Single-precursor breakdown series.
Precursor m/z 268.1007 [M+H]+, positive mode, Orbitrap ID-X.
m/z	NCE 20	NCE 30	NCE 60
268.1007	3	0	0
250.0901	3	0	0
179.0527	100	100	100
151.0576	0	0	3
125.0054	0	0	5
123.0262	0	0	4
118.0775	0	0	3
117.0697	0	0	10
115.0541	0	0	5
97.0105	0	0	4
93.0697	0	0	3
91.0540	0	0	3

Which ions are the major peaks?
179.0527 C10H11OS+
What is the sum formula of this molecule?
C13H17NO3S
Structural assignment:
C1CCCCc2sc(C(=O)NCCC(=O)O)cc21
